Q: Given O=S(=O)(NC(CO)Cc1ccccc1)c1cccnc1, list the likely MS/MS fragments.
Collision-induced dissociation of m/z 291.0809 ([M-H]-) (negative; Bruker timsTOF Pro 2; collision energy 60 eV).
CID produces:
63.963(3) "O2S-";78.036(100) "C5H4N-";78.975(4);93.046(32);94.030(3);141.997(12) "C5H4NO2S-";157.006(6)
